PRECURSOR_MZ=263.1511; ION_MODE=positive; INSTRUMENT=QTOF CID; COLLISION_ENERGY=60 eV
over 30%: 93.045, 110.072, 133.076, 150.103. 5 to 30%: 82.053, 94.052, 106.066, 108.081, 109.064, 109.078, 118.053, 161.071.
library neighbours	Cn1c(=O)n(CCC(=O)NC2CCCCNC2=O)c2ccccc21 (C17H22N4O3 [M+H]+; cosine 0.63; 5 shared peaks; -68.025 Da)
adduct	[M+H]+
neutral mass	262.1430
formula	C13H18N4O2
precursor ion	C13H19N4O2+
fragments	150.103 C8H12N3+, 133.076 C8H9N2+, 93.045 C5H5N2+
smiles	C1CC1C(=O)Nc1ccc(NC(=O)C(C)(C)N)cn1
